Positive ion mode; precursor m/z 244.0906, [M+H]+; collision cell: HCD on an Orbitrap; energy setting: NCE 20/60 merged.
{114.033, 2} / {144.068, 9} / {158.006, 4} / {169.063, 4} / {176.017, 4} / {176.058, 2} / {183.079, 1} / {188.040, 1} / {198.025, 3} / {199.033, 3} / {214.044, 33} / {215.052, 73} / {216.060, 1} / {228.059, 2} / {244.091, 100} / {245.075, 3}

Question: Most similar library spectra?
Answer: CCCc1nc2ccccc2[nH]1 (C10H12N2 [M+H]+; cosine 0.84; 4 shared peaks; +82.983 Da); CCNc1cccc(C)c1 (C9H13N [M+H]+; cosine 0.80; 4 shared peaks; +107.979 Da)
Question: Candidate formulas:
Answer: C8H16F2NO3P (-1.1 ppm), C13H13N3S (+1.3 ppm), C9H16ClF2NO2 (-1.8 ppm); 7 CHNOPSFCl formulas within 5 ppm
Question: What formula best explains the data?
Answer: C13H13N3S
Question: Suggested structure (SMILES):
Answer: CCCc1nc2c(N)nc3ccccc3c2s1
